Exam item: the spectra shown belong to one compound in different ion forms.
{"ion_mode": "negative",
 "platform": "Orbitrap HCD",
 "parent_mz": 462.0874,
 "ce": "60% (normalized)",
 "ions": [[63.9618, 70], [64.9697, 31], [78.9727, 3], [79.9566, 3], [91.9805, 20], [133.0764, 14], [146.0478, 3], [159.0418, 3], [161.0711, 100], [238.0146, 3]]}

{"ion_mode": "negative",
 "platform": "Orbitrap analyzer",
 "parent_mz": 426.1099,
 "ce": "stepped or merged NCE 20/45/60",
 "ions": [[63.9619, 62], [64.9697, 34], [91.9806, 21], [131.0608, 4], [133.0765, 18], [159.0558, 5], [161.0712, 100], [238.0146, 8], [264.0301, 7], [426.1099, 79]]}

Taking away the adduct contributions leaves 427.1180 from 462.0874 as [M+Cl]-; 427.1172 from 426.1099 as [M-H]-.
Question: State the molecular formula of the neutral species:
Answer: C19H20F3N3O3S
Question: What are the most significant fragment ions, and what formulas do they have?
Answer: from the [M-H]- precursor, 161.0712 C9H9N2O-, 133.0765 C8H9N2-, 91.9806 CH2NO2S-, 64.9697 HO2S-, 63.9619 O2S-
Question: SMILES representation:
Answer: Cc1nn(CCNS(=O)(=O)Cc2ccc(C(F)(F)F)cc2)c(C)c1-c1ccco1
